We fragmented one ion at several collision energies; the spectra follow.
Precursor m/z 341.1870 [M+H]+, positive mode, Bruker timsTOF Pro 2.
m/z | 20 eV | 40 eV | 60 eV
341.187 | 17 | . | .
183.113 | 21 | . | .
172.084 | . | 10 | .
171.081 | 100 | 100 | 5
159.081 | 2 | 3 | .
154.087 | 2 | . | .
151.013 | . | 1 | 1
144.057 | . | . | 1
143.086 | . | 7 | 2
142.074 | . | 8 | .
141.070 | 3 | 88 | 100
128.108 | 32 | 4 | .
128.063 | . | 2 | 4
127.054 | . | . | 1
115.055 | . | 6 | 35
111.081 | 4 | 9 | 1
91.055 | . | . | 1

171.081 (C12H11O+) rules the low-energy spectrum, and 141.070 (C11H9+) rules the high-energy one.
formula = C20H24N2O3
smiles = c1(OC)ccc2ccccc2c1CNC(=O)NC1CC2OCCCC12
